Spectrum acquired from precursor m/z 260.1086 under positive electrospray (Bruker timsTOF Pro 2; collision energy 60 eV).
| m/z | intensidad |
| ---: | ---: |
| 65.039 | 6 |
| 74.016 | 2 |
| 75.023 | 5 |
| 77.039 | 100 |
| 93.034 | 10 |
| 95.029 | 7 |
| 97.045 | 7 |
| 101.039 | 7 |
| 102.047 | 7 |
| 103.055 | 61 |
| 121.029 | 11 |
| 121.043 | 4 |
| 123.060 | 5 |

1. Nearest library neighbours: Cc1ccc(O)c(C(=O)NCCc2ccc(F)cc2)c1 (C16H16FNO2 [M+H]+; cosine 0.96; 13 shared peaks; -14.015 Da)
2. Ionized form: [M+H]+
3. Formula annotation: C15H14FNO2
4. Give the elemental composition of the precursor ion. C15H15FNO2+
5. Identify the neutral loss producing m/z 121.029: C8H10FN
6. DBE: 9
7. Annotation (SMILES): O=C(NCCc1ccc(F)cc1)c1ccccc1O
